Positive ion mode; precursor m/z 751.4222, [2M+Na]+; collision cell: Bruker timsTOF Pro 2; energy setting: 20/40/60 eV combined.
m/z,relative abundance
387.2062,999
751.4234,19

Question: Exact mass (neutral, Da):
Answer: 364.2162
Question: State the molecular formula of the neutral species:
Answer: C20H29FN2O3
Question: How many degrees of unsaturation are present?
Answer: 7
